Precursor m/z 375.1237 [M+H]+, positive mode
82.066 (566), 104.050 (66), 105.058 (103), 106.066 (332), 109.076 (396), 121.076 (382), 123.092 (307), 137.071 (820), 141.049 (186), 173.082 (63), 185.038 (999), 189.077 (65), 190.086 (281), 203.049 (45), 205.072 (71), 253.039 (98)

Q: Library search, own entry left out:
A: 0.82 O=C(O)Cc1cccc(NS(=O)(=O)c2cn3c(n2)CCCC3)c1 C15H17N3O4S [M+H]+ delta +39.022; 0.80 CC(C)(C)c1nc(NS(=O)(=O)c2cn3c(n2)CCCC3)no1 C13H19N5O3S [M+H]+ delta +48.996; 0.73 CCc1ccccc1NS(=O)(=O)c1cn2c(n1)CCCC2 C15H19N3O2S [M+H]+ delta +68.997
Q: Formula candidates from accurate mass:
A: C16H18N6O3S (+0.8 ppm), C13H16F2N6O5 (+3.7 ppm), C12H20F2N2O9 (+7.3 ppm), C12H19F4N4O3P (+8.9 ppm); 131 CHNOPSFCl formulas within 10 ppm
Q: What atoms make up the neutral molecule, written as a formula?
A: C16H18N6O3S
Q: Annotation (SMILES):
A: Cc1c(NS(=O)(=O)c2cn3c(n2)CCCC3)cccc1-n1cn[nH]c1=O
Q: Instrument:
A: Bruker timsTOF Pro 2
Q: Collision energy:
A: 40 eV
Q: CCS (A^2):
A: 178.8
